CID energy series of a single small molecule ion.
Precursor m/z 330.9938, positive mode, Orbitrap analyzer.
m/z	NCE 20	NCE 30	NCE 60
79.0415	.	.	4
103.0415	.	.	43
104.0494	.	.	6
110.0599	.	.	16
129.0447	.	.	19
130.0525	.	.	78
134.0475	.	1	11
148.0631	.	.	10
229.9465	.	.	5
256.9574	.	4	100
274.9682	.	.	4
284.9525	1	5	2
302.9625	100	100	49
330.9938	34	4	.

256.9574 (C8H6IN2+) becomes the base peak at high energy, while 302.9625 (C9H8IN2O2+) holds that role at low energy.
Q: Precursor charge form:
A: [M+H]+
Q: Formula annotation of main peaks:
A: 302.9625 C9H8IN2O2+; 256.9574 C8H6IN2+; 148.0631 C8H8N2O+; 130.0525 C8H6N2+; 129.0447 C8H5N2+
Q: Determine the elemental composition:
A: C11H11IN2O2
Q: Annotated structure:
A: CCOC(=O)c1nc2cc(C)ccn2c1I
